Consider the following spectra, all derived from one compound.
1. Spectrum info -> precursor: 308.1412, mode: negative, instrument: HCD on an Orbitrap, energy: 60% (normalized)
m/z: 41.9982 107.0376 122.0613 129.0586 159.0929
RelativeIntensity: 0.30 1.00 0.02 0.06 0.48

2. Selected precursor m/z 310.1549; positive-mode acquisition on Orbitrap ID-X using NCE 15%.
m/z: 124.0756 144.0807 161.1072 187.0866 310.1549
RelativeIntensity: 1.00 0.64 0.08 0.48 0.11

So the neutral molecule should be 309.1485 from 308.1412 as [M-H]-; 309.1476 from 310.1549 as [M+H]+.
Q: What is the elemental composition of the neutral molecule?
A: C18H19N3O2
Q: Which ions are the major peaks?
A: from the [M-H]- precursor, 159.0929 C10H11N2-, 129.0586 C9H7N-, 107.0376 C6H5NO-, 41.9982 CNO-
Q: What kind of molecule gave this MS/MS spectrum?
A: Benzene and substituted derivatives
Q: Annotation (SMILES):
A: COc1ccccc1NC(=O)NCCc1c[nH]c2ccccc12
